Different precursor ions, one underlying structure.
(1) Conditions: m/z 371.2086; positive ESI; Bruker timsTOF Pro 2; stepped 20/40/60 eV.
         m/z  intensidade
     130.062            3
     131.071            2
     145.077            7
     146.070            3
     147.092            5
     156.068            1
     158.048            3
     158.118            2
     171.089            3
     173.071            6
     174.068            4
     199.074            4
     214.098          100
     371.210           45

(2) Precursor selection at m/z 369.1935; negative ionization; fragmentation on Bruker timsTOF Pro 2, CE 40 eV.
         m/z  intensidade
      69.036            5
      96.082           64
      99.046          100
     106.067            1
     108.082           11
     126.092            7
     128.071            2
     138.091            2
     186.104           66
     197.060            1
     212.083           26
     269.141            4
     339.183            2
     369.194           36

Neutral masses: 370.2013 from 371.2086 as [M+H]+; 370.2008 from 369.1935 as [M-H]-.
formula	C20H26N4O3
fragments	from the [M+H]+ precursor, 214.098 C12H12N3O+
smiles	Cc1ccc(-n2nc(C)cc2NC(=O)N2CCOC3(CCCOC3)C2)cc1
